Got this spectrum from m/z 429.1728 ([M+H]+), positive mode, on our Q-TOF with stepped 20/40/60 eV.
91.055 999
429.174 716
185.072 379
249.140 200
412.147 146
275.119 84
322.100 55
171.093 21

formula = C25H21FN4O2
smiles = Cc1ccc(-c2nn(Cc3ccccc3)cc2C(=O)Nc2ccc(F)c(C(N)=O)c2)cc1
